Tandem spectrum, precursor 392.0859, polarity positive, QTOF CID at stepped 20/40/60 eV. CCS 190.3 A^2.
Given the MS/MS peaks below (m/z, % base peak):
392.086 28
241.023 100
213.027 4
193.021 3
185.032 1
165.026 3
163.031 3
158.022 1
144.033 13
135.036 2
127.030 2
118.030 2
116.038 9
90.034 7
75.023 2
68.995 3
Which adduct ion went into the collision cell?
[M+H]+
Formula:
C18H12F3N3O4
Structure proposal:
O=C(Nc1cccc2c1OCCO2)c1ccc(-c2noc(C(F)(F)F)n2)cc1
